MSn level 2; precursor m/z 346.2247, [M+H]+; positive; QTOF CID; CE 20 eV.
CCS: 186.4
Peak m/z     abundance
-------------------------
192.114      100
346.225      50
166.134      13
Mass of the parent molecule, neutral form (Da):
345.2165
Which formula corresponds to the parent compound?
C18H27N5O2
What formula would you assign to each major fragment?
192.114 C10H14N3O+; 166.134 C9H16N3+
Sum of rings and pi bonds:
8
Structural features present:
lactam; urea; imidazole
Compound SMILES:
C(NC(=O)NC1CCN(C2CCC2)C1=O)C1CCCn2cc(C)nc21
